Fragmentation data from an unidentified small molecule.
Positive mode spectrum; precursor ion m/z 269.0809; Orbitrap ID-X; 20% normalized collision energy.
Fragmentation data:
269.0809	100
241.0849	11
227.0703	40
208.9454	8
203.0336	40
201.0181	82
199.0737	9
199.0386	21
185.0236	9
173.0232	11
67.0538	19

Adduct [M+H-2H2O]+ -> M = 269.0809 + 35.0139 = 304.0948 Da
5 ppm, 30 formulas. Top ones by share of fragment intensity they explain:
C16H16O6 +0.2 ppm, 93%
C14H18F2O3S +0.9 ppm, 93%
C8H20N2O8S +2.4 ppm, 90%
Fragment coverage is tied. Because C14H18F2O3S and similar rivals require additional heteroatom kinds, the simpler C16H16O6 is chosen (+0.2 ppm; RDBE 9).
With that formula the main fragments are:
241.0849 C15H13O3+, loss of carbon monoxide (CO)
227.0703 C14H11O3+, loss of C2H2O
203.0336 C11H7O4+, loss of C5H6
201.0181 C11H5O4+, loss of C5H8
199.0386 C12H7O3+, loss of C4H6O
173.0232 C10H5O3+, loss of C6H8O
67.0538 C5H7+, loss of C11H6O4
Substructures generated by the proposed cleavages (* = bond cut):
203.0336 *Oc1c2occc2cc2ccc(=O)oc12
201.0181 *Oc1c2occc2cc2ccc(=O)oc12
npclassifier: Shikimates and Phenylpropanoids > Coumarins > Furocoumarins
The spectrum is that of Heraclenol, C16H16O6, SMILES c1cc2cc3ccc(=O)oc3c(OCC(O)C(C)(C)O)c2o1.
